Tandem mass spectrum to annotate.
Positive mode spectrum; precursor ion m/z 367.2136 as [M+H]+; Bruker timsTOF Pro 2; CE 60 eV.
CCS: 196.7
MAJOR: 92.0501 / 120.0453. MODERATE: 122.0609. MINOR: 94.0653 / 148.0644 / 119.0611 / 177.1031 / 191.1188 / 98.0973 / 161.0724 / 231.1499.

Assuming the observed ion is [M+H]+, M is 367.2136 - 1.0073 = 366.2063 Da.
Of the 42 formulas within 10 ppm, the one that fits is C21H26N4O2 (+2.0 ppm, RDBE 11).
My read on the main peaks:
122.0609 C7H8NO+, loss of C14H19N3O
120.0453 C7H6NO+, loss of C14H21N3O
94.0653 C6H8N+, loss of C15H19N3O2
92.0501 C6H6N+, loss of C15H21N3O2
Best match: Cc1cncc(C(=O)N2CC(C)(C)N(C(=O)c3cncc(C)c3)CC2C)c1 [C21H26N4O2]
